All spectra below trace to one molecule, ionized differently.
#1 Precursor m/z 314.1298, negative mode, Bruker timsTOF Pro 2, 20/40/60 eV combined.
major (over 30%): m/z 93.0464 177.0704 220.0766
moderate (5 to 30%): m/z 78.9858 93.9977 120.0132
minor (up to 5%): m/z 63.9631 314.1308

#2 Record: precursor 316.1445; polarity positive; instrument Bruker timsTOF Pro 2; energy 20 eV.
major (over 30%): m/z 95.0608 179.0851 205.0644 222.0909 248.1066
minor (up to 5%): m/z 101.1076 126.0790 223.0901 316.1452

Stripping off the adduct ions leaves 315.1371 from 314.1298 as [M-H]-, 315.1372 from 316.1445 as [M+H]+.
Q: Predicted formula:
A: C12H21N5O3S
Q: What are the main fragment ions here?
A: from the [M-H]- precursor, 220.0766 C7H14N3O3S-; 177.0704 C6H13N2O2S-; 120.0132 C3H6NO2S-; 93.0464 C5H5N2-; 78.9858 CH3O2S-
Q: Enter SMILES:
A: CS(=O)(=O)N1CCCN(C(=O)NC(C)c2cn[nH]c2)CC1
Q: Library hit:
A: 4-methanesulfonyl-N-[1-(1H-pyrazol-4-yl)ethyl]-1,4-diazepane-1-carboxamide
